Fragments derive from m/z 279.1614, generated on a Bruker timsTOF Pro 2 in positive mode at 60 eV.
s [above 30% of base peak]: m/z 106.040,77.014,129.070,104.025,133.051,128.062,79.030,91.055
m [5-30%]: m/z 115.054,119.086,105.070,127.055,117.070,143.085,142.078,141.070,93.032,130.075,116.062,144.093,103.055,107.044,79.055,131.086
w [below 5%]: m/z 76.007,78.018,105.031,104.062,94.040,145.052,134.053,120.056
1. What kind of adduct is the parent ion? [M+H]+
2. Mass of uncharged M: 278.1531
3. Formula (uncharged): C17H18N4
4. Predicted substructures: nitrile, benzene ring, pyrrolidine
5. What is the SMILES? Cc1cc(C)cc(C2CCN(c3cnc(C#N)cn3)C2)c1
